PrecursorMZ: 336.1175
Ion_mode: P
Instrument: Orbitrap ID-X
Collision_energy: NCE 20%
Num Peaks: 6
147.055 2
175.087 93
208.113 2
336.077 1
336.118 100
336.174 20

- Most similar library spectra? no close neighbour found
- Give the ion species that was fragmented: [M+H]+
- Which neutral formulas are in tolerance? C8H20ClF2N7OS (-1.3 ppm), C11H21F3NO5P (-2.2 ppm), C24H14FN (-2.4 ppm), C12H21ClF3NO4 (-2.7 ppm), C19H17N3OS (+3.0 ppm); 33 CHNOPSFCl formulas within 5 ppm
- Which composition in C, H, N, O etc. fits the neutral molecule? C19H17N3OS
- Which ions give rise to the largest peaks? 175.087 C10H11N2O+
- What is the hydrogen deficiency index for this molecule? 13
